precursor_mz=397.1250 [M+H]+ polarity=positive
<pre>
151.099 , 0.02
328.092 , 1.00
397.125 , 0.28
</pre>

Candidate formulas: C19H17FN6OS (+2.2 ppm), C10H21Cl2F3N8O (+2.5 ppm), C19H12N10O (-4.6 ppm), C13H20Cl2F2N8 (+5.3 ppm), C14H28Cl2F2N2O2S (-9.9 ppm); 178 CHNOPSFCl formulas within 10 ppm. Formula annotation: C19H17FN6OS. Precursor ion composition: C19H18FN6OS+. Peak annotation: 328.092 C17H15FN3OS+. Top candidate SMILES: O=c1[nH]c(CN2CCCC2c2ncn[nH]2)nc2cc(-c3ccc(F)cc3)sc12. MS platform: Bruker timsTOF Pro 2. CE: 20 eV. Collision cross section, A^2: 197.0.
